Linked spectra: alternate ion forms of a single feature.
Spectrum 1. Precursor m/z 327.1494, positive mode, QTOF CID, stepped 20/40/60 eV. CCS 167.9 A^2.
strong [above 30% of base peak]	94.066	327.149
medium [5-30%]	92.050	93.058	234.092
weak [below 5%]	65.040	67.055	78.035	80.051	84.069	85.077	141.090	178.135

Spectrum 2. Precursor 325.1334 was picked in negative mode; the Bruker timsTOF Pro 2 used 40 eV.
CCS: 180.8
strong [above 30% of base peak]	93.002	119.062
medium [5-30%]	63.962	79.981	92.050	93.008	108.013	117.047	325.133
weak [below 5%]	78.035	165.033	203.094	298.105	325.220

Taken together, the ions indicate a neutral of 326.1421 from 327.1494 as [M+H]+, 326.1407 from 325.1334 as [M-H]-.
Which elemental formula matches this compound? C14H22N4O3S. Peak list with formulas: from the [M+H]+ precursor, 234.092 C8H16N3O3S+, 94.066 C6H8N+, 93.058 C6H7N+, 92.050 C6H6N+. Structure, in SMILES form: CCS(=O)(=O)NCC(=O)N1CCN(Cc2cccnc2)CC1.
